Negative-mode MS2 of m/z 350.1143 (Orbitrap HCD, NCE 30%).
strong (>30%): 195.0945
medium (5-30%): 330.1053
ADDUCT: [M-H]-
CANDIDATE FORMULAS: C17H19F2N3OS (-0.3 ppm), C11H21N5O6S (+0.9 ppm), C12H17N9O2S (-2.9 ppm), C13H23Cl2N5O2 (-3.7 ppm), C20H13N7 (-4.7 ppm); 35 CHNOPSFCl formulas within 5 ppm
FORMULA: C17H19F2N3OS
GROUPS: amide, benzene ring, thiazole, aryl fluoride
SMILES: Cc1nc(NC2CCCCC2)sc1C(=O)Nc1ccc(F)cc1F
